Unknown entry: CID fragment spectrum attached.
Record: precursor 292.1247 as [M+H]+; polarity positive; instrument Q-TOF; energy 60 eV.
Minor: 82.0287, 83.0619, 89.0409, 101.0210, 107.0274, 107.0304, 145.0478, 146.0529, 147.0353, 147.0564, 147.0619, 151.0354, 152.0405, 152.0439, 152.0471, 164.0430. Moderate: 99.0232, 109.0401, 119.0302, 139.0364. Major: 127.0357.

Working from [M+H]+: M = 292.1247 - 1.0073 = 291.1174 Da.
The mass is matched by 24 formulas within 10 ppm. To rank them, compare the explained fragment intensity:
C15H15F2N3O -3.1 ppm, 99%
C8H12F3N9 +2.2 ppm, 90%
C10H13N9O2 -6.2 ppm, 83%
C12H16F3N3O2 -7.0 ppm, 80%
C15H15F2N3O accounts for m/z 147.0564 as C8H7N2O+, something the runner-up C8H12F3N9 cannot do.
We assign C15H15F2N3O, which fits the MS/MS peaks best (-3.1 ppm; RDBE = 9).
Annotated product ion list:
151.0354 C9H5F2+, loss of C6H11N3O
139.0364 C8H5F2+, loss of C7H11N3O
127.0357 C7H5F2+, loss of C8H11N3O
109.0401 C5H5N2O+, loss of C10H11F2N
Likely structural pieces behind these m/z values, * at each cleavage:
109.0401 *C(=O)c1cnn(C)c1
Name: N-[1-(2,4-difluorophenyl)cyclobutyl]-1-methyl-1H-pyrazole-4-carboxamide; Formula: C15H15F2N3O; SMILES: Cn1cc(C(=O)NC2(c3ccc(F)cc3F)CCC2)cn1
